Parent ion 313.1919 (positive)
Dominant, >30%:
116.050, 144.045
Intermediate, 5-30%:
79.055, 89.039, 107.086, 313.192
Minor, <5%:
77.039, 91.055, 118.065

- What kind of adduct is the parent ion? [M+H]+
- Candidate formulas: C19H24N2O2 (+2.7 ppm), C18H29ClO2 (-3.2 ppm), C14H25ClN6 (+5.4 ppm), C14H24F4N2O (+6.9 ppm), C16H25F5 (-9.7 ppm); 25 CHNOPSFCl formulas within 10 ppm
- Candidate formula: C19H24N2O2
- Which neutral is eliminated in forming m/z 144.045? C10H19NO
- Which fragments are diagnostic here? 77.039 = phenyl
- What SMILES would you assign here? CCOC1CC(NC(=O)c2ccc3cc[nH]c3c2)C12CCCC2
- MS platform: Bruker timsTOF Pro 2
- Energy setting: stepped 20/40/60 eV
- CCS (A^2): 180.9
